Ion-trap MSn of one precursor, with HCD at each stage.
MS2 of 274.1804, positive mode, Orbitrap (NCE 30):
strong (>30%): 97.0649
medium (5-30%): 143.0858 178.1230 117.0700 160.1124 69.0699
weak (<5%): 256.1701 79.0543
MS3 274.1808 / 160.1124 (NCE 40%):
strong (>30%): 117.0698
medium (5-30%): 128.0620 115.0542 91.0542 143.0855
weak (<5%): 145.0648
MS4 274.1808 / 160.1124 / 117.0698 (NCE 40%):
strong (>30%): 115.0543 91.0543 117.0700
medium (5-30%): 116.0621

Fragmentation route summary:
C17H24NO2+, minus C6H10O2 gives C11H14N+, minus C2H5N gives C9H9+
1. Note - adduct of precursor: [M+H]+
2. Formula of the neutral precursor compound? C17H23NO2
3. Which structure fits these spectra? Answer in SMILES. c1(C2CCC(CNC(=O)C3CC3(C)C)O2)ccccc1
